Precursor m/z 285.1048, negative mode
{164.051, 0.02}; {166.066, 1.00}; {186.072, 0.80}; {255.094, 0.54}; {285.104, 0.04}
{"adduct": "[M-H]-", "neutral_mass": "286.1118", "candidate_formulas": "C16H15FN2O2 (+1.1 ppm), C10H21Cl2FN4 (-2.3 ppm), C11H16ClFN6 (+4.1 ppm), C10H20ClFN2O4 (+8.8 ppm); 32 CHNOPSFCl formulas within 10 ppm", "formula": "C16H15FN2O2", "fragments": "255.094 C15H12FN2O-; 186.072 C12H9FN-; 166.066 C12H8N-", "smiles": "O=C(NC1COC1)c1cc(C2CC2)nc2ccc(F)cc12", "name": "2-cyclopropyl-6-fluoro-N-(oxetan-3-yl)quinoline-4-carboxamide", "instrument": "Bruker timsTOF Pro 2", "collision_energy": "20/40/60 eV combined", "ccs": "170.2"}
